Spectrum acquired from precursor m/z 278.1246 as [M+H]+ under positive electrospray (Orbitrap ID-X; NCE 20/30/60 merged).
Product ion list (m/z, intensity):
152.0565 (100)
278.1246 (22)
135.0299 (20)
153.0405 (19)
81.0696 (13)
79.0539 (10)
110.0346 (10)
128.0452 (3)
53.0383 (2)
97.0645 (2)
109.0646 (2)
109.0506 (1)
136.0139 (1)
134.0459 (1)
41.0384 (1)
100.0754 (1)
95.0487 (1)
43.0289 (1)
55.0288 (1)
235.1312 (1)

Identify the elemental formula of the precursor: C12H16N5O3+
Key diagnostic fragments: 152.0565 = protonated guanine
Molecular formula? C12H15N5O3
State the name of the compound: Entecavir
Structure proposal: C=C1C(CO)C(O)CC1n1cnc2c(=O)nc(N)[nH]c21
